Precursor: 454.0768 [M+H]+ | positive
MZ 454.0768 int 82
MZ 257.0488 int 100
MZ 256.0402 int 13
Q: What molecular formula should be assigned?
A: C21H18F3NO3S2
Q: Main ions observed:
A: 256.0402 C12H9F3NS+
Q: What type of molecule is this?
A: Benzenoids > Benzene and substituted derivatives > Phenoxyacetic acid derivatives
Q: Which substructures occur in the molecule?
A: carboxylic acid; thioether; benzene ring; thiazole; trifluoromethyl
Q: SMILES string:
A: Cc1cc(SCc2sc(-c3ccc(C(F)(F)F)cc3)nc2C)ccc1OCC(=O)O
Q: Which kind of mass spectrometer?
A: Orbitrap ID-X
Q: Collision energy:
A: 20% (normalized)
